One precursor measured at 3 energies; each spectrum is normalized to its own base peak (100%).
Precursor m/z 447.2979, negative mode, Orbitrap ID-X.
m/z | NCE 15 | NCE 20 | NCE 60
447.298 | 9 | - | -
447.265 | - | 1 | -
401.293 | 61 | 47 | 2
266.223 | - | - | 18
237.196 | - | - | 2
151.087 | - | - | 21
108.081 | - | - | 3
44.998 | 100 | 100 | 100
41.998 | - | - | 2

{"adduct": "[M+HCOO]-", "formula": "C23H38N4O2", "smiles": "Cc1[nH]c(C(=O)N2CCC(CC(=O)NCCN3CCCCCC3)CC2)c(C)c1C"}
